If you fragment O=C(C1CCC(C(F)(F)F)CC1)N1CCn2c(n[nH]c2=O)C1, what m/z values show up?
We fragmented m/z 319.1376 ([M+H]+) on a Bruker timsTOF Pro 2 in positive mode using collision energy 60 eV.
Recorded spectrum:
#mass,rel_int,Annotation
131.067,48,C7H9F2+
123.042,3,C5H6F3+
111.061,100,C7H8F+
109.045,85,C7H6F+
103.036,16,C5H5F2+
98.034,10,C3H4N3O+
95.030,15,
91.054,41,C7H7+
85.045,12,C5H6F+
83.029,11,C5H4F+
79.054,2,C6H7+
77.020,6,C3H3F2+
73.045,2,C4H6F+
67.055,3,C5H7+
65.020,4,C2H3F2+
